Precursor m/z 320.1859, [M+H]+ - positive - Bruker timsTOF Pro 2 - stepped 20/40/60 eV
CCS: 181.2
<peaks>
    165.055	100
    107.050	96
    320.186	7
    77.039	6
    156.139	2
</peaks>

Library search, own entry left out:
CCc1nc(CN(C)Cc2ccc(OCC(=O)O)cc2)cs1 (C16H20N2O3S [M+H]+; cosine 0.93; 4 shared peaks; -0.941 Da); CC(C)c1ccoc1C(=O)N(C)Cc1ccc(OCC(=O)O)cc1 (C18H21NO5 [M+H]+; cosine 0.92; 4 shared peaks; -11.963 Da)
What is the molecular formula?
C18H25NO4
Write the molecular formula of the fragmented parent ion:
C18H26NO4+
Assign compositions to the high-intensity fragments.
165.055 C9H9O3+; 107.050 C7H7O+; 77.039 C6H5+
2D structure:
CN(Cc1ccc(OCC(=O)O)cc1)C(=O)C1CCCCCC1
Compound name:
2-{4-[(1-cycloheptyl-N-methylformamido)methyl]phenoxy}acetic acid
